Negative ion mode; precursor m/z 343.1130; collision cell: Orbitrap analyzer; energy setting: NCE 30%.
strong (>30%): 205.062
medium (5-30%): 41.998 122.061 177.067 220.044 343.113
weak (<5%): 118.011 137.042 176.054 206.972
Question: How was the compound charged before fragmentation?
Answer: [M-H]-
Question: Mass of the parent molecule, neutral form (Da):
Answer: 344.1195
Question: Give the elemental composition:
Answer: C18H20N2O3S
Question: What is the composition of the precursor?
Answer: C18H19N2O3S-
Question: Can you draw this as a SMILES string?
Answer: COc1cccc(NC(=O)CNC(=O)c2cc3c(s2)CCCC3)c1
